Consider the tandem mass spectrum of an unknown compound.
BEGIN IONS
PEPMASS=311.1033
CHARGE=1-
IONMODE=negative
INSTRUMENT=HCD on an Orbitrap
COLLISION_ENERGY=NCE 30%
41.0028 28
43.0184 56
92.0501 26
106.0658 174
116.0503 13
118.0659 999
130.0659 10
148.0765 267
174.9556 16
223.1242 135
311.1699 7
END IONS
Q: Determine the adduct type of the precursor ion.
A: [M-H]-
Q: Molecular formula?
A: C17H16N2O4
Q: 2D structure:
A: O=C(Nc1ccccc1)OCC1CN(c2ccccc2)C(=O)O1
Q: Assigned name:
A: (2-oxo-3-phenyl-1,3-oxazolidin-5-yl)methyl phenylcarbamate
